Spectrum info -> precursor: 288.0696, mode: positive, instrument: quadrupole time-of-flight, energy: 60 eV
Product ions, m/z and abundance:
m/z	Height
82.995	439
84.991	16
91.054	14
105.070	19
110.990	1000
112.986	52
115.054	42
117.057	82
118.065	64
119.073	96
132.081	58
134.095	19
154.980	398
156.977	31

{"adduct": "[M+H]+", "formula": "C15H13NO3S", "smiles": "s1c(C(=O)O)ccc1C(=O)N1CCc2cccc(C)c21"}
